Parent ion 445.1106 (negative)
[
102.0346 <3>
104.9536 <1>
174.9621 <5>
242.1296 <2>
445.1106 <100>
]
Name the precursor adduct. [M-H]-
Chemical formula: C21H23ClN4O3S
Ion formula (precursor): C21H22ClN4O3S-
Peak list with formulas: 174.9621 C6H4ClO2S-
Structure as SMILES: O=c1c2ccccc2c(CNS(=O)(=O)c2cccc(Cl)c2)nn1CCN1CCCC1
Instrument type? Orbitrap ID-X
Energy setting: NCE 20%
